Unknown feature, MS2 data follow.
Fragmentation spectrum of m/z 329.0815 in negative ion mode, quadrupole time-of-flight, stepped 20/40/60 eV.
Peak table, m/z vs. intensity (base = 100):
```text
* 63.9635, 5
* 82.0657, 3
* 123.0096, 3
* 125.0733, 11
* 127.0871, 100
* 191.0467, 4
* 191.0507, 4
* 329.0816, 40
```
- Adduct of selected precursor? [M-H]-
- Which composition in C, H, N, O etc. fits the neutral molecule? C13H18N2O6S
- Give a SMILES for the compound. COC(=O)c1cc(S(=O)(=O)N2CCC(C(N)=O)CC2)c(C)o1
